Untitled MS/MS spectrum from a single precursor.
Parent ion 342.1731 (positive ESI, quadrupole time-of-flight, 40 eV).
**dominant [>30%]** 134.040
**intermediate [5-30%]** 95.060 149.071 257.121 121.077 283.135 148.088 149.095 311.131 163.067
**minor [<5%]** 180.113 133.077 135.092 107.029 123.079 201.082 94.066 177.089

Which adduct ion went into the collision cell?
[M+H]+
Mass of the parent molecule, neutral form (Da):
341.1652
Identify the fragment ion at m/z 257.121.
C14H14FN4+
To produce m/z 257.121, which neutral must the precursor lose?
C4H7NO
Molecular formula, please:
C18H20FN5O
Degrees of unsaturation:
11
Which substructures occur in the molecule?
amide, tertiary amine, nitrile, benzene ring, pyrrolidine, pyrazole, aryl fluoride
Proposed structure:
CNC(=O)C1CN(Cc2cc(C#N)ccc2F)CC1c1cnn(C)c1
Q: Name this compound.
(3R,4S)-1-[(5-cyano-2-fluorophenyl)methyl]-N-methyl-4-(1-methyl-1H-pyrazol-4-yl)pyrrolidine-3-carboxamide
